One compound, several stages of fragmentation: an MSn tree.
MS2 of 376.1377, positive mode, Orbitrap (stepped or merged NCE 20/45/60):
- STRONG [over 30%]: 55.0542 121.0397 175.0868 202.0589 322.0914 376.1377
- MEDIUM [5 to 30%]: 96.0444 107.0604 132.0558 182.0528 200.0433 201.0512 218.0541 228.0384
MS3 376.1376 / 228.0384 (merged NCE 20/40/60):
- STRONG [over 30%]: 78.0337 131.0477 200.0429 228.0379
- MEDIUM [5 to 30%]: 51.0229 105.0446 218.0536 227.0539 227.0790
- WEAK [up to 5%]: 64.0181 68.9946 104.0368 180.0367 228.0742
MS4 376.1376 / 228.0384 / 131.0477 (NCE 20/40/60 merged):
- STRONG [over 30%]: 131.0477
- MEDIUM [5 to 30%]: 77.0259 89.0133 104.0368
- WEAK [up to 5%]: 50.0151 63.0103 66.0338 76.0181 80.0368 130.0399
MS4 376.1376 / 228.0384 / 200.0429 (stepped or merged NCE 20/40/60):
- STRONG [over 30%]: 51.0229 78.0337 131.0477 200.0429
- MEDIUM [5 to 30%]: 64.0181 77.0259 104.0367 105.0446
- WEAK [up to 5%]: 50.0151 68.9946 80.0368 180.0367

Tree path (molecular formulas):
C18H17F3N5O+, minus C9H12N2 gives C9H5F3N3O+, minus C2F3O gives C7H5N3+
C18H17F3N5O+, minus C9H12N2 gives C9H5F3N3O+, minus CO gives C8H5F3N3+
{"adduct": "[M+H]+", "formula": "C18H16F3N5O", "smiles": "C(=O)(c1cncc2nc(C(F)(F)F)n(C)c12)N(CC1CC1)c1cccnc1"}
